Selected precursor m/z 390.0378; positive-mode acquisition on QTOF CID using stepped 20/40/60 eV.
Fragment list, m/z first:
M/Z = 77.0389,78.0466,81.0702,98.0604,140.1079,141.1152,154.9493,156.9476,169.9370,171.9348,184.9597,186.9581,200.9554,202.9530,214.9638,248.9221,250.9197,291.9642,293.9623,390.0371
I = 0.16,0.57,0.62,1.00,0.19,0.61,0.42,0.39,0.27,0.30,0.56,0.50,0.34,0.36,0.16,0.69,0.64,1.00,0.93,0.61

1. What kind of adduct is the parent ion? [M+H]+
2. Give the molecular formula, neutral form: C15H20BrNO4S
3. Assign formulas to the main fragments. 291.9642 C9H11BrNO3S+, 248.9221 C7H6BrO3S+, 98.0604 C5H8NO+
4. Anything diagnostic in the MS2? 77.0389 = phenyl
5. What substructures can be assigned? methoxy; sulfonamide; benzene ring; morpholine; aryl bromide
6. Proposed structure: COc1ccc(S(=O)(=O)N2CCOC3CCCCC32)cc1Br
